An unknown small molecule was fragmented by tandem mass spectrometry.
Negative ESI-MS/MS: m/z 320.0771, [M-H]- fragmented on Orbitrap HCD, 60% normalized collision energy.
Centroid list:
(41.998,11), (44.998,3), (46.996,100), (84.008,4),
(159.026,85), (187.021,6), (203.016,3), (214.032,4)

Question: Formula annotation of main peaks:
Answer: 214.032 C12H8NOS-; 187.021 C11H7OS-; 159.026 C10H7S-; 46.996 CH3S-; 41.998 CNO-
Question: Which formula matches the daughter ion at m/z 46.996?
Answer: CH3S-
Question: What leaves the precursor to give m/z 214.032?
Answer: C4H10OS
Question: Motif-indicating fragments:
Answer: 41.998 = cyanate
Question: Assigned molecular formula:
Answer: C16H19NO2S2
Question: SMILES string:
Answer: CSCCC(O)CNC(=O)c1ccc(-c2ccsc2)cc1
